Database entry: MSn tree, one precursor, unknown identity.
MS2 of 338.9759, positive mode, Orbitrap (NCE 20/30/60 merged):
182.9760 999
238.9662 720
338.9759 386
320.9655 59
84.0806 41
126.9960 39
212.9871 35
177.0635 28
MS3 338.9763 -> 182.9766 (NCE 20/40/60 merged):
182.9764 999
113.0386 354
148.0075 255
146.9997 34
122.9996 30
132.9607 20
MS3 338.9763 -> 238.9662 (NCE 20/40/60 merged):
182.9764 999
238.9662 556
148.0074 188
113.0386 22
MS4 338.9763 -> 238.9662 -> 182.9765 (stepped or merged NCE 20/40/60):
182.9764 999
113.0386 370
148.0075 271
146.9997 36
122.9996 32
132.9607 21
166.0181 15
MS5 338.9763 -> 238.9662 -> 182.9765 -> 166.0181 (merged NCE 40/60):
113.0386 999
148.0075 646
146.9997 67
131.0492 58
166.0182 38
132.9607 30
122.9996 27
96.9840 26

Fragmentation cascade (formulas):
C14H9Cl2N2O2S+ -(C5H4N2O2S)-> C9H5Cl2+
C14H9Cl2N2O2S+ -(C3H4N2S)-> C11H5Cl2O2+ -(C2O2)-> C9H5Cl2+
What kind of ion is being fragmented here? [M+H]+
What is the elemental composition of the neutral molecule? C14H8Cl2N2O2S
Structure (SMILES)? O=C(Nc1nccs1)c1ccc(-c2ccc(Cl)cc2Cl)o1
Give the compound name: 5-(2,4-dichlorophenyl)-N-(1,3-thiazol-2-yl)furan-2-carboxamide
